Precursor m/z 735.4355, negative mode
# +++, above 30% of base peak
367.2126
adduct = [2M-H]-
neutral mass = 368.2212
formula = C21H28N4O2
precursor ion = C42H55N8O4-
fragments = 367.2126 C21H27N4O2-
instrument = Bruker timsTOF Pro 2
collision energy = 40 eV
ccs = 275.4
